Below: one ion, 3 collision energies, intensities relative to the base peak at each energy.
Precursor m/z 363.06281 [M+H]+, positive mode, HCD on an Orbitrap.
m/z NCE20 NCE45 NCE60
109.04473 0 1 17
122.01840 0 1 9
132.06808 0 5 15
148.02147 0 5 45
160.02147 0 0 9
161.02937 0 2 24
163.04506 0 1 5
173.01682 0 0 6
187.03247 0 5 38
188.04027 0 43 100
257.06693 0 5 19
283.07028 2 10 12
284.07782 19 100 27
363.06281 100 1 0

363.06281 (C17H16FN2O2S2+) dominates at low energy and 188.04027 (C10H8N2S+) at high energy.
1. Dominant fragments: 284.07782 C16H13FN2S+; 283.07028 C16H12FN2S+; 188.04027 C10H8N2S+; 187.03247 C10H7N2S+; 161.02937 C9H7NS+; 109.04473 C7H6F+
2. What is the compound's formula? C17H15FN2O2S2
3. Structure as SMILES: CS(=O)(=O)Nc1ccc(-c2csc(Cc3ccc(F)cc3)n2)cc1
